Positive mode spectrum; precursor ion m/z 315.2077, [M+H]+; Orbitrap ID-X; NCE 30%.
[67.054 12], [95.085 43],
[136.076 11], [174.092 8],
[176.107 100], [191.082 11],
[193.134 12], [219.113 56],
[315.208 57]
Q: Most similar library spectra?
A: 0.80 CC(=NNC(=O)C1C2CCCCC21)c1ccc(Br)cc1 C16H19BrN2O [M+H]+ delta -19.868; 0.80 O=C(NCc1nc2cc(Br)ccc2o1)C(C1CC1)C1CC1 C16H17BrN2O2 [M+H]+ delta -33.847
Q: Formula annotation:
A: C19H26N2O2
Q: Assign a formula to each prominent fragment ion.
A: 219.113 C12H15N2O2+; 176.107 C11H14NO+; 95.085 C7H11+
Q: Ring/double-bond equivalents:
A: 8
Q: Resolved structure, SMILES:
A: COc1ccccc1N1CCC(NC(=O)C(C2CC2)C2CC2)C1
